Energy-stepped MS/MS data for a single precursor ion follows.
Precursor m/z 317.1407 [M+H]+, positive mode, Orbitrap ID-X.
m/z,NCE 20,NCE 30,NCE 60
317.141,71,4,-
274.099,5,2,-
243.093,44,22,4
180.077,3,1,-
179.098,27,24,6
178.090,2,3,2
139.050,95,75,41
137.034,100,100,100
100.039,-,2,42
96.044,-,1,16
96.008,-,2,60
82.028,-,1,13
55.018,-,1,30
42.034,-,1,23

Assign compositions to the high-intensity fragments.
179.098 C10H12FN2+, 139.050 C6H7N2O2+, 137.034 C6H5N2O2+, 96.044 C5H6NO+, 82.028 C4H4NO+, 55.018 C3H3O+, 42.034 C2H4N+
From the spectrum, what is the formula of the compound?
C16H17FN4O2
Annotation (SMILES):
COc1ncc(C(=O)N2CCN(c3ccccc3F)CC2)cn1
Proper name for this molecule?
5-[4-(2-FLUOROPHENYL)PIPERAZINE-1-CARBONYL]-2-METHOXYPYRIMIDINE
